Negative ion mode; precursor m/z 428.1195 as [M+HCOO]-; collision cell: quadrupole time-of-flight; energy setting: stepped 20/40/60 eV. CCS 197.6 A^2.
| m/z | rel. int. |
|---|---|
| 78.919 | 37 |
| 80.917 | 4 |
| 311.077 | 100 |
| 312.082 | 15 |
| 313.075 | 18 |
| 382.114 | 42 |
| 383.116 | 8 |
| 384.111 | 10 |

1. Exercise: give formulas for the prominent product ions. 382.114 C17H25BrN3O2-; 311.077 C14H20BrN2O-; 78.919 Br-
2. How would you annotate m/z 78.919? Br-
3. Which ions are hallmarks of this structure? 78.919 = bromide
4. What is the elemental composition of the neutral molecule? C17H26BrN3O2
5. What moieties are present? amide; urea; benzene ring; aryl bromide
6. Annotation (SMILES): CCCCC(NC(=O)NCC)C(=O)NC(C)c1cccc(Br)c1
7. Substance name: N-[1-(3-bromophenyl)ethyl]-2-[(ethylcarbamoyl)amino]hexanamide
